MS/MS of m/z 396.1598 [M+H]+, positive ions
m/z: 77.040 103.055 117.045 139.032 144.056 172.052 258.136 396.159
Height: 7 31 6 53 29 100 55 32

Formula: C21H22ClN5O
Precursor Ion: C21H23ClN5O+
Fragments: 258.136 C13H16N5O+; 144.056 C8H6N3+; 139.032 C8H8Cl+; 103.055 C8H7+; 77.040 C6H5+
Diagnostic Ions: 77.040 = phenyl
Groups: amide, tertiary amine, benzene ring, piperazine, aryl chloride
Smiles: c1cccc(Cl)c1C(C)N1CCN(C(=O)c2ccc(-c3ncn[nH]3)cc2)CC1
Instrument: Bruker timsTOF Pro 2
Collision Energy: stepped 20/40/60 eV
Ccs: 201.1
